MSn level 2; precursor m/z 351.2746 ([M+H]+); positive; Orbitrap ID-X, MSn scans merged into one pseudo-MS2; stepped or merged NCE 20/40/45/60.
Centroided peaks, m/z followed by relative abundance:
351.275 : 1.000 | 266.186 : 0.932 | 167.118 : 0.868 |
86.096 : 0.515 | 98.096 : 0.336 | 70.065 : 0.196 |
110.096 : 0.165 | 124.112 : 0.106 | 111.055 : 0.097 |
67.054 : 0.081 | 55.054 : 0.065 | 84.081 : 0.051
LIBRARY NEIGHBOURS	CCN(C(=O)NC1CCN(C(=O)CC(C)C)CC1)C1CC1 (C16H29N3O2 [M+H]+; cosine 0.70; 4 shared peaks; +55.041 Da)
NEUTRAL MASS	350.2682
CANDIDATE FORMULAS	C18H38O6 (+1.4 ppm), C19H34N4O2 (-2.4 ppm), C12H34N10S (-4.4 ppm); 6 CHNOPSFCl formulas within 5 ppm
FORMULA	C19H34N4O2
FRAGMENTS	266.186 C14H24N3O2+, 167.118 C9H15N2O+, 124.112 C8H14N+, 111.055 C5H7N2O+, 110.096 C7H12N+, 98.096 C6H12N+, 86.096 C5H12N+, 70.065 C4H8N+
DIAGNOSTIC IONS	84.081 = tetrahydropyridinium (piperidine type), 70.065 = pyrrolinium (proline/pyrrolidine immonium)
GROUPS	amide, tertiary amine, piperidine, pyrrolidine
SMILES	CN1C2CCC1CN(C(=O)C(=O)NCC(C)(C)N1CCCCC1)CC2
